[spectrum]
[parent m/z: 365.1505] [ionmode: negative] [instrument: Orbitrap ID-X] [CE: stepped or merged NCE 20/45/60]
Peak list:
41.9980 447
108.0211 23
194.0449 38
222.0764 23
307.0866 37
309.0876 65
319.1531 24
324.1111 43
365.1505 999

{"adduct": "[M-H]-", "formula": "C21H22N2O4", "fragments": "324.1111 C18H16N2O4-; 309.0876 C17H13N2O4-; 194.0449 C9H8NO4-; 41.9980 CNO-", "class": "Indoles and derivatives", "smiles": "COc1cc2c(cc1C(=O)NCCc1c[nH]c3ccccc13)OCCCO2"}
